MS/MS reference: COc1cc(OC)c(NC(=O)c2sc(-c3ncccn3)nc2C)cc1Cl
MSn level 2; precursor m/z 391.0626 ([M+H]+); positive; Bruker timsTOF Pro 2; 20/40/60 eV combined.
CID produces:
106.041|11
136.010|9
176.028|4 C8H6N3S+
177.036|36
178.044|20 C8H8N3S+
204.023|21 C9H6N3OS+
359.037|2 C16H12ClN4O2S+
376.040|2 C16H13ClN4O3S+
391.063|100 C17H16ClN4O3S+
